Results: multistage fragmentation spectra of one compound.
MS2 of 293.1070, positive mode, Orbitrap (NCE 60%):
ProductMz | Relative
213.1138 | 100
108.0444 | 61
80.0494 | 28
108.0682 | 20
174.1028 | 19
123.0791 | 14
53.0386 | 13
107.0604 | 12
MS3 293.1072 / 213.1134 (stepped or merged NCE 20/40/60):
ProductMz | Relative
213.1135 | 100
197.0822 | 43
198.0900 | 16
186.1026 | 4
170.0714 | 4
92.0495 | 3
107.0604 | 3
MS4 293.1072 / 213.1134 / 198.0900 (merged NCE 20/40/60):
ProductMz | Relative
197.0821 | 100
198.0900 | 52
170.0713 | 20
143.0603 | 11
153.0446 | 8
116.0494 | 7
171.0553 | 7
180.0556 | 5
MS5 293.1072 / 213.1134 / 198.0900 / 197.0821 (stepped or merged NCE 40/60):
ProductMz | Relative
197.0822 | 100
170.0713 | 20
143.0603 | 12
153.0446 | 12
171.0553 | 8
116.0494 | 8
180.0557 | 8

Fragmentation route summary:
C13H17N4O2S+, minus CH4O2S gives C12H13N4+, minus CH3 gives C11H10N4+, minus H gives C11H9N4+
{"adduct": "[M+H]+", "formula": "C13H16N4O2S", "smiles": "CCc1cc(NCc2ccc(S(C)(=O)=O)nc2)ncn1"}
